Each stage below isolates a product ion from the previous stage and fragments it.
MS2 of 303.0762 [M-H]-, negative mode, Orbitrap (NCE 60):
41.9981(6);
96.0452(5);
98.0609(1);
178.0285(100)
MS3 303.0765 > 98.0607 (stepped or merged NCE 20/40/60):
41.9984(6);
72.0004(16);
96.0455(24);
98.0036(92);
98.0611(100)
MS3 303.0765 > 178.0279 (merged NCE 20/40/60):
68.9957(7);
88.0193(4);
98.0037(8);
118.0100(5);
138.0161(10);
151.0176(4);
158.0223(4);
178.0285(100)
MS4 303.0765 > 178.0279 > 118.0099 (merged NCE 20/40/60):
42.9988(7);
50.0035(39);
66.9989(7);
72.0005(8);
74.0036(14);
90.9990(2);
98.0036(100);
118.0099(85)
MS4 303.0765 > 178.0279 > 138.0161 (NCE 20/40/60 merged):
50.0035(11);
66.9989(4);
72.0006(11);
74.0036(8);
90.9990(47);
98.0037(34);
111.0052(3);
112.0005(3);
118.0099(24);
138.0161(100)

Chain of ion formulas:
C13H11F4N2O2- -(C8H3F4NO)-> C5H8NO-
C13H11F4N2O2- -(C6H7NO2)-> C7H4F4N- -(F3H3)-> C7HFN-
C13H11F4N2O2- -(C6H7NO2)-> C7H4F4N- -(F2H2)-> C7H2F2N-
- Chemical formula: C13H12F4N2O2
- Structural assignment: O=C1CCCC(C(=O)Nc2ccc(F)c(C(F)(F)F)c2)N1
